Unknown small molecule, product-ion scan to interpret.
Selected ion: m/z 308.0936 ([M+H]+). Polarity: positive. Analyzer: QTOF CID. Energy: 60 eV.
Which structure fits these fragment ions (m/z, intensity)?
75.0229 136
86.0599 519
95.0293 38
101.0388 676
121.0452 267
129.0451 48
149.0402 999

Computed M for [M+H]+: 308.0936 - 1.0073 = 307.0863
Mass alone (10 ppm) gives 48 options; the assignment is C15H14FNO5, error +2.4 ppm, RDBE 9.
Working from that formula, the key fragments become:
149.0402 C9H6FO+, loss of C6H9NO4
121.0452 C8H6F+, loss of C7H9NO5
101.0388 C8H5+, loss of C7H10FNO5
86.0599 C4H8NO+, loss of C11H7FO4
Bond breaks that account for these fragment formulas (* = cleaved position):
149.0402 *Cc1coc2cc(F)ccc12
86.0599 *C1COCCN1*
It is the C15H14FNO5 compound drawn as O=C(O)C1COCCN1C(=O)Cc1coc2cc(F)ccc12.
